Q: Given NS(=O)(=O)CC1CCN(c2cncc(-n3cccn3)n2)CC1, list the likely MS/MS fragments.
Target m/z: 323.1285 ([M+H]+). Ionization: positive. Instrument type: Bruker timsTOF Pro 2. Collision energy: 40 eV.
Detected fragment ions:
174.078 [1000] C8H8N5+ / 214.109 [785] C11H12N5+ / 242.141 [651] C13H16N5+ / 188.094 [635] C9H10N5+ / 323.129 [537] C13H19N6O2S+ / 147.068 [414] C7H7N4+ / 93.045 [369] / 215.119 [279]
Ion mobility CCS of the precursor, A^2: 177.0
